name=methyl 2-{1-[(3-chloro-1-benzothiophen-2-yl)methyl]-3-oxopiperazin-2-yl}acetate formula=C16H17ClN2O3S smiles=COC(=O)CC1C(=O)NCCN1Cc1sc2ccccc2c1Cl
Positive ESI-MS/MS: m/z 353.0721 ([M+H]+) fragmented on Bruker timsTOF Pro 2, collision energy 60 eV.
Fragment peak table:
78.940 5
102.047 8
145.011 12 C9H5S+
146.019 29 C9H6S+
149.016 6
180.988 100 C9H6ClS+
